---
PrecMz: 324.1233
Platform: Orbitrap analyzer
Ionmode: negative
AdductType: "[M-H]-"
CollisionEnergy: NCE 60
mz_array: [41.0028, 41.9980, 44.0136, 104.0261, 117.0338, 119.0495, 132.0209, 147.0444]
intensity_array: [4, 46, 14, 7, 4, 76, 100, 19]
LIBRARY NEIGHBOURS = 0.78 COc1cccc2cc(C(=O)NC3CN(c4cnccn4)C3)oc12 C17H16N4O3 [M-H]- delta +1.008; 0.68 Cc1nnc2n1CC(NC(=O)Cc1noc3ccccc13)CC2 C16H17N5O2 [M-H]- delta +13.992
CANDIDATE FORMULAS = C19H19NO4 (-2.6 ppm), C10H18F3N7S (+2.9 ppm), C12H24FN3O2S2 (+3.6 ppm), C9H20ClF4N5O (+4.1 ppm); 25 CHNOPSFCl formulas within 5 ppm
FORMULA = C19H19NO4
DIAGNOSTIC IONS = 41.9980 = cyanate
SMILES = COc1cccc2cc(C(=O)NCCC(O)c3ccccc3)oc12
